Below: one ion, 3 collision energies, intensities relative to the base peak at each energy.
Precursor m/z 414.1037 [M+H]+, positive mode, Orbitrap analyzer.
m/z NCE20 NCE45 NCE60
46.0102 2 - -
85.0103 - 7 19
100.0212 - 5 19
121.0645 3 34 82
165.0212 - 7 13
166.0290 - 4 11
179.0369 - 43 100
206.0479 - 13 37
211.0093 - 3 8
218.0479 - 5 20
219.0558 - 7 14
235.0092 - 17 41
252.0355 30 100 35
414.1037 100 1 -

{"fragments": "252.0355 C11H11ClN3S+; 235.0092 C11H8ClN2S+; 218.0479 C11H9ClN3+; 206.0479 C10H9ClN3+; 121.0645 C8H9O+", "formula": "C21H20ClN3O2S", "smiles": "COc1ccc(CCC(=O)Nc2c3c(nn2-c2ccc(Cl)cc2)CSC3)cc1"}
